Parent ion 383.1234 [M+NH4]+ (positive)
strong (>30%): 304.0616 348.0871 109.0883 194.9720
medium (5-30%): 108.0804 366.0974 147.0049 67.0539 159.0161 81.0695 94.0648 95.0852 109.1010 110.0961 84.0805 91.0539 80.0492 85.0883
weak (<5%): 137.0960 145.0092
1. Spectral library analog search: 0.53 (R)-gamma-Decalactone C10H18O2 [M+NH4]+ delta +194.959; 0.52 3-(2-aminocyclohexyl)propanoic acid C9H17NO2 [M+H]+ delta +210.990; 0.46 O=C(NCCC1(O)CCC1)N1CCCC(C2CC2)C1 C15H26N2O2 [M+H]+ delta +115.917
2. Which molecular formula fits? C15H18F3NO4S
3. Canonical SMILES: CC(CC(=O)O)C1CCCN(S(=O)(=O)c2ccc(F)c(F)c2F)C1
4. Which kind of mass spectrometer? Orbitrap ID-X
5. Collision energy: NCE 15/20/60 merged
